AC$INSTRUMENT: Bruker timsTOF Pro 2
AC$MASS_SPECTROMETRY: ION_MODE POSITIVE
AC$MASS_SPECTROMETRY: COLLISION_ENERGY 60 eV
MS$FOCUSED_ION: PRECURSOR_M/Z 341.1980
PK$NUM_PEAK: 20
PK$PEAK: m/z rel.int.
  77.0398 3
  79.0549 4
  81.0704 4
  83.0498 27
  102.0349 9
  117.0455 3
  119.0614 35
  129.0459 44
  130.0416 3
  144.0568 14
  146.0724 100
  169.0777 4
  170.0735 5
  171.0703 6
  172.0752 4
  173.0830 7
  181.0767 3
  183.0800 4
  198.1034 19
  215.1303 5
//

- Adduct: [M+H]+
- Neutral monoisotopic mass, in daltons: 340.1899
- The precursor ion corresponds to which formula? C19H25N4O2+
- Suggest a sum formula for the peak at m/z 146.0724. C8H8N3+
- Loss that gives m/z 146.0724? C11H17NO2
- What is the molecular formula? C19H24N4O2
- SMILES: O=C(CCC1CCOC1)Nc1nc2ccccc2nc1N1CCCC1
